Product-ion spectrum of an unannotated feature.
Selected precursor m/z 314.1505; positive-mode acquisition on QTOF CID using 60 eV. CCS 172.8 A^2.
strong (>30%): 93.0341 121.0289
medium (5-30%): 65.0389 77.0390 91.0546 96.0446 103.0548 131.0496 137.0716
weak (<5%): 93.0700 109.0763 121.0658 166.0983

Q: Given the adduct [M+H]+, what is the neutral mass? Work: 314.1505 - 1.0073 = 313.1432 Da.
At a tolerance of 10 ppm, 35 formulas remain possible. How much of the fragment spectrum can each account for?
C10H19N9OS -0.3 ppm, 100%
C14H20FN3O4 -1.8 ppm, 100%
C17H19N3O3 +1.9 ppm, 100%
C15H24NO4P -3.4 ppm, 100%
C12H20ClN7O +4.6 ppm, 100%
Fragment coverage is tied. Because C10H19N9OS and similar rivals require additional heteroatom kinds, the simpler C17H19N3O3 is chosen (+1.9 ppm; RDBE 10).
Fragment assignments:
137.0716 C7H9N2O+, loss of C10H11NO2
131.0496 C9H7O+, loss of C8H13N3O2
121.0289 C7H5O2+, loss of C10H15N3O
103.0548 C8H7+, loss of C9H13N3O3
93.0341 C6H5O+, loss of C11H15N3O2
77.0390 C6H5+, loss of C11H15N3O3; phenyl
65.0389 C5H5+, loss of C12H15N3O3
We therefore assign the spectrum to CCOc1ccccc1C(=O)N1CCc2c(ncn(C)c2=O)C1, a compound of formula C17H19N3O3.
Other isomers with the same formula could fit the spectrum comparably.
